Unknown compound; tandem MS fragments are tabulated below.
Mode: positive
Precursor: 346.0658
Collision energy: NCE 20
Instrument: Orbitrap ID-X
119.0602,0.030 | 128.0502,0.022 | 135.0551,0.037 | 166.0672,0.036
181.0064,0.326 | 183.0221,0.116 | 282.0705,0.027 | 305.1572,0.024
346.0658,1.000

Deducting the [M+H]+ adduct from the precursor gives 346.0658 - 1.0073 = 345.0585 Da.
54 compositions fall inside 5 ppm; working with C13H13F2N3O4S (-2.8 ppm; RDBE 8).
Fragment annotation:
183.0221 C7H7N2O2S+, loss of C6H7F2NO2
181.0064 C7H5N2O2S+, loss of C6H9F2NO2
166.0672 C6H10F2NO2+, loss of C7H4N2O2S
Q: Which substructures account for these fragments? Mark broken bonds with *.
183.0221 *S(=O)(=O)c1c[nH]c2ncccc12
181.0064 *S(=O)(=O)c1c[nH]c2ncccc12
166.0672 *N1CCC(F)(F)C(C(=O)O)C1
Pretty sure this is O=C(O)C1CN(S(=O)(=O)c2c[nH]c3ncccc23)CCC1(F)F - formula checks out as C13H13F2N3O4S.
